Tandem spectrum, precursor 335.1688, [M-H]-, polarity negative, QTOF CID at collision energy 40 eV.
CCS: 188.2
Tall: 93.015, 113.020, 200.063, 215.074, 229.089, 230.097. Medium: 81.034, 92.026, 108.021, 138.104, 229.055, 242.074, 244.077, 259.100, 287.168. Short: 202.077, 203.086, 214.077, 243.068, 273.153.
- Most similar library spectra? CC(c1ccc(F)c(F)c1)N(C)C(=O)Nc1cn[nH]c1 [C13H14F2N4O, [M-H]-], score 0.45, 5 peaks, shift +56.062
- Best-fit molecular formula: C17H22F2N4O
- Which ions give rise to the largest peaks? 287.168 C16H20FN4-; 259.100 C13H12FN4O-; 242.074 C13H9FN3O-; 229.089 C12H10FN4-; 138.104 C7H12N3-; 113.020 C6H3F2-; 108.021 C4H2N3O-; 93.015 C6H2F-
- Output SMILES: CC(c1cc(F)ccc1F)N(C)C(=O)Nc1cnn(C(C)(C)C)c1
